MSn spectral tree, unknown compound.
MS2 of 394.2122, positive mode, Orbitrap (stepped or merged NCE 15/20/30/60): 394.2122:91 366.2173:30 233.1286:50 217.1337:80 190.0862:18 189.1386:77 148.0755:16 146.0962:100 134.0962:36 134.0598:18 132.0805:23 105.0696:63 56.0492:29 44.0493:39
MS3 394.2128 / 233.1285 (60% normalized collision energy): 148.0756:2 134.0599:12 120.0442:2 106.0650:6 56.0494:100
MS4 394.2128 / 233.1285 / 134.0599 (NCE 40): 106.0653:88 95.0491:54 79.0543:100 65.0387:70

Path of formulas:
C23H28N3O3+, minus C10H11NO gives C13H17N2O2+, minus C5H9NO gives C8H8NO+
Q: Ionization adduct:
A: [M+H]+
Q: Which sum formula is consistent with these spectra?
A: C23H27N3O3
Q: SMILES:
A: O=C1NCCCN(CCC(=O)N2CCOc3ccccc32)C1Cc1ccccc1
